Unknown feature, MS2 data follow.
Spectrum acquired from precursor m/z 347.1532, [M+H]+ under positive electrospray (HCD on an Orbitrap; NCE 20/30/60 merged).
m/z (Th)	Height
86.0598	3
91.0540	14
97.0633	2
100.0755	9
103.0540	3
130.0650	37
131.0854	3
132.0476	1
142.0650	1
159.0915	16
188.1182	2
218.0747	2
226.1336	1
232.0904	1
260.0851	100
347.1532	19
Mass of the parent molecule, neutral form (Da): 346.1463
Best-fit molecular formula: C17H22N4O2S
Degrees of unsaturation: 9
SMILES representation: Cn1c(CCc2ccccc2)nnc1SCC(=O)N1CCOCC1
